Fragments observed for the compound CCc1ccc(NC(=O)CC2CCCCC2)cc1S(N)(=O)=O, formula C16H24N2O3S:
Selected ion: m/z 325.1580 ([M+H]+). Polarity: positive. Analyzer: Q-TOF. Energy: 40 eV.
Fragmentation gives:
77.039/2
97.101/7
103.054/5
120.081/100
